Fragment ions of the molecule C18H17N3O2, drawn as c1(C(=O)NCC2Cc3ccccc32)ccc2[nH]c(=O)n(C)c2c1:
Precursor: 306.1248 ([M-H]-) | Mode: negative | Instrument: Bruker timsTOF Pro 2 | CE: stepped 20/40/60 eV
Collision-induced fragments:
# >30%
306.124,147.056,146.048,132.033
# <5%
131.025
Collision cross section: 200.3
